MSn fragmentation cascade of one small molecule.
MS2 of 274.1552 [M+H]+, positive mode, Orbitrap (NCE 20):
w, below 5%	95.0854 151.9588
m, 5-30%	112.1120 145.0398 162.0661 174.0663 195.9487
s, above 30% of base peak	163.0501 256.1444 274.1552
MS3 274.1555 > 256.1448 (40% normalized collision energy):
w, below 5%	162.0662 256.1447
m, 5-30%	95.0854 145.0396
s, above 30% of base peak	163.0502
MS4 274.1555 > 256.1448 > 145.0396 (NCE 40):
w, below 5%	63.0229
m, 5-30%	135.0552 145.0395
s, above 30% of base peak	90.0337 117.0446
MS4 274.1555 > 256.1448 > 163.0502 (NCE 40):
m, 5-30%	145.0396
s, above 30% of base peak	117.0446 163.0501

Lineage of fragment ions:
C15H20N3O2+ -(H2O)-> C15H18N3O+ -(C7H13N)-> C8H5N2O+
{"formula": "C15H19N3O2", "smiles": "C1CCC(C(O)CNC(=O)c2cc3cccnc3[nH]2)C1"}
